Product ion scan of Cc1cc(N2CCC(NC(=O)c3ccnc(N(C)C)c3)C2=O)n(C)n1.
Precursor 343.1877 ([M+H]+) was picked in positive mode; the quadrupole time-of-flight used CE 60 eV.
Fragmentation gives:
80.050(23)|83.061(14)|94.066(57)|95.061(21)|96.069(16)|107.062(28)|121.077(25)|122.085(100)|124.088(91)|137.108(29)|164.119(47)|204.114(21)
Ion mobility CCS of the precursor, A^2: 196.6
